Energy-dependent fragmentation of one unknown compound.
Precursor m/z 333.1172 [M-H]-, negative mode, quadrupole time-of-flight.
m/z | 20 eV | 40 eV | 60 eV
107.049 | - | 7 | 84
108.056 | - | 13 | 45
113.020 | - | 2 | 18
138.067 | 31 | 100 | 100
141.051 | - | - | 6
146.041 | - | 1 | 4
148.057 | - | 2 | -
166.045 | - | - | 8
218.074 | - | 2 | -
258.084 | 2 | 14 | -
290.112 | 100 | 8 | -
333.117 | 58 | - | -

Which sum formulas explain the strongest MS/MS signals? 138.067 C6H8N3O-; 113.020 C6H3F2-; 108.056 C5H6N3-
Provide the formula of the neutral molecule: C16H16F2N4O2
Structure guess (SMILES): COCc1cc(NC(=O)N2CCc3c(F)cc(F)cc3C2)ncn1
